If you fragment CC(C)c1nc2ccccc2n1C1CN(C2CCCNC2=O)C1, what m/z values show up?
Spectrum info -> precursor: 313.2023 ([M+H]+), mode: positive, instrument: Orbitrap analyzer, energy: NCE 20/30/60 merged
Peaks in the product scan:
{55.0540, 3.1} C4H7+; {56.0493, 5.4} C3H6N+; {58.0650, 4.2} C3H8N+; {68.0493, 6.0} C4H6N+; {70.0649, 32.8} C4H8N+; {80.0492, 2.6} C5H6N+; {82.0649, 62.5} C5H8N+; {84.0805, 6.4} C5H10N+; {96.0806, 13.9} C6H10N+; {98.0598, 2.8} C5H8NO+; {108.0806, 5.1} C7H10N+; {123.0916, 4.0} C7H11N2+; {125.1072, 8.0} C7H13N2+; {153.1022, 100.0} C8H13N2O+; {313.2025, 58.4} C18H25N4O+
